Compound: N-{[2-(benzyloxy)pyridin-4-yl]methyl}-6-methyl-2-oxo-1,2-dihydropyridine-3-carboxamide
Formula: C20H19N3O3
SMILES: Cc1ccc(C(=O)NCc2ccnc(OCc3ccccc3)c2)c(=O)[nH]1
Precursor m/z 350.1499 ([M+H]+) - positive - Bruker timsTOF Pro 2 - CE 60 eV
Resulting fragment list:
80.0502, 6 <C5H6N+>
91.0549, 100 <C7H7+>
108.0450, 11 <C6H6NO+>
136.0399, 24 <C7H6NO2+>
141.0706, 3
152.0624, 3
153.0705, 5
178.0666, 3 <C13H8N+>
180.0814, 4 <C13H10N+>
196.0768, 3 <C13H10NO+>
CCS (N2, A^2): 184.8
